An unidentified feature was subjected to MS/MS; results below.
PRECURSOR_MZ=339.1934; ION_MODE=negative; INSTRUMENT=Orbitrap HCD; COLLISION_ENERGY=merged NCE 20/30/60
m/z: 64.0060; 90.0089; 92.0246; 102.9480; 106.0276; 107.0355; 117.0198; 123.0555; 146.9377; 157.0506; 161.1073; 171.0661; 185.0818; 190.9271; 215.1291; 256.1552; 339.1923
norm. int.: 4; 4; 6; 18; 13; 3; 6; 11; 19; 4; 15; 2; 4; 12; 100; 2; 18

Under [M-H]-, neutral M equals 339.1934 + 1.0073 = 340.2007 Da.
17 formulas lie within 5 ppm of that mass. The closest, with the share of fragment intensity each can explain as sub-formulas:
C18H24N6O -1.4 ppm, 78%
C17H28N2O5 +2.5 ppm, 58%
C15H25FN6O2 -4.8 ppm, 72%
The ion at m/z 185.0818 discriminates the candidates: C18H24N6O gives C10H9N4-, while C15H25FN6O2 offers no subformula.
Formula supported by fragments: C18H24N6O, -1.4 ppm, RDBE 10.
Fragments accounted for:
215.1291 C12H15N4-, loss of C6H8N2O
185.0818 C10H9N4-, loss of C8H14N2O
117.0198 C5HN4-, loss of C13H22N2O
107.0355 C4H3N4-, loss of C14H20N2O
106.0276 C4H2N4-, loss of C14H21N2O
92.0246 C4H2N3-, loss of C14H21N3O
90.0089 C4N3-, loss of C14H23N3O
Annotation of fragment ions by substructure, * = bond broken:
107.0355 *Nc1c(C#N)cnn1*
106.0276 *Nc1c(C#N)cnn1*
92.0246 *c1c(C#N)cnn1*
90.0089 *c1c(C#N)cnn1*
What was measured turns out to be n1cc(C#N)c(NC(=O)C(CCC)CCC)n1-c1nc(C)cc(C)n1, i.e. C18H24N6O.
